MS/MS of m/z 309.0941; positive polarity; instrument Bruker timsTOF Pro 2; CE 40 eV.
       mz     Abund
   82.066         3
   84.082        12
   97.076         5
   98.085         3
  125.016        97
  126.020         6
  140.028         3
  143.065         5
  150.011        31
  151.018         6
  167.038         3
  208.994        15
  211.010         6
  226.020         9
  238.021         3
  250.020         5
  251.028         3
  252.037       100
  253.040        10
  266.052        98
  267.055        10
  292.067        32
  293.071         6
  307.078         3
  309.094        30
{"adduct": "[M+H]+", "candidate_formulas": "C8H16ClF3N4O3 (+1.7 ppm), C14H17ClN4S (+1.9 ppm), C11H15ClF2N4O2 (+5.4 ppm), C7H13F5N6S (+8.3 ppm), C10H19ClF2O6 (+9.7 ppm); 59 CHNOPSFCl formulas within 10 ppm", "formula": "C14H17ClN4S", "precursor_ion": "C14H18ClN4S+", "fragments": "266.052 C12H13ClN3S+; 252.037 C11H11ClN3S+; 125.016 C5H5N2S+", "groups": "secondary amine; benzene ring; piperazine; aryl chloride", "smiles": "CC1CN(c2nnc(Cc3ccc(Cl)cc3)s2)CCN1"}
